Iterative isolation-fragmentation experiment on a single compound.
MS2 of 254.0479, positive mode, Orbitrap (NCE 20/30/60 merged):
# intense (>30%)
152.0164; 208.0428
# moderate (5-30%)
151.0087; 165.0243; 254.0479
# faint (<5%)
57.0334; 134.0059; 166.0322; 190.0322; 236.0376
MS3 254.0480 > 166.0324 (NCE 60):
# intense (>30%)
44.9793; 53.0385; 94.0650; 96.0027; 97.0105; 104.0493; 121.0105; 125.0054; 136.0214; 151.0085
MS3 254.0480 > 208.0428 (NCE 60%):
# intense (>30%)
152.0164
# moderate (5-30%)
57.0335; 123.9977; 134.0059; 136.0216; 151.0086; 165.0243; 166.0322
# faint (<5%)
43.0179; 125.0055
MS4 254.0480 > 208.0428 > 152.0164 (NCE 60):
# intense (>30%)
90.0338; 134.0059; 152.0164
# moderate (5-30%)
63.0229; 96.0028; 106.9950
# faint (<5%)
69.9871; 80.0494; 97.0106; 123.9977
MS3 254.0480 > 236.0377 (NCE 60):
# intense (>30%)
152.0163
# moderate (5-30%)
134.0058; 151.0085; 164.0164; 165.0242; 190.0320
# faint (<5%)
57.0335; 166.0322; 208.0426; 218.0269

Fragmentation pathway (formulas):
C11H12NO4S+ -(C3H4O3)-> C8H8NOS+
C11H12NO4S+ -(CH2O2)-> C10H10NO2S+ -(C3H4O)-> C7H6NOS+
C11H12NO4S+ -(H2O)-> C11H10NO3S+
Adduct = [M+H]+
Formula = C11H11NO4S
Smiles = OC(C)(Cn1ccc2sccc2c1=O)C(=O)O
